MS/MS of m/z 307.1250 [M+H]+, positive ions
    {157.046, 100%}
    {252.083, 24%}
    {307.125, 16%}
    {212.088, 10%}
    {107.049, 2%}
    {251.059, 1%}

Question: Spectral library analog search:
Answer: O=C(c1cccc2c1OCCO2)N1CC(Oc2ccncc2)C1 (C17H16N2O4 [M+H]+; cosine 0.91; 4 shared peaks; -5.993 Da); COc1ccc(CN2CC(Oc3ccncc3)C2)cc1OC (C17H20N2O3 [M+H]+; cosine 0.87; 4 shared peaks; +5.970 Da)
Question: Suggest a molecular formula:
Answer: C16H16F2N2O2
Question: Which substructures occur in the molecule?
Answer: tertiary amine, benzene ring, pyridine
Question: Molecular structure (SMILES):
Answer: C(c1ccc(OC(F)F)cc1)N1CC(Oc2ccncc2)C1
Question: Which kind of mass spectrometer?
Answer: Orbitrap ID-X
Question: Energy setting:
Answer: 20% (normalized)
